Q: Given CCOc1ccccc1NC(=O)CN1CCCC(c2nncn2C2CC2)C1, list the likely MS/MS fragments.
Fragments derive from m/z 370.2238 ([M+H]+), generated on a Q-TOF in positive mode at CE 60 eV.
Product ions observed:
mass 94.066 | y 59
mass 96.081 | y 306
mass 108.056 | y 29
mass 120.051 | y 105
mass 121.061 | y 34
mass 122.066 | y 103
mass 134.071 | y 73
mass 135.070 | y 69
mass 136.087 | y 1000
mass 149.083 | y 55
mass 150.092 | y 113
mass 162.103 | y 573
mass 164.107 | y 87
mass 205.145 | y 75
Ion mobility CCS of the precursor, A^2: 196.6
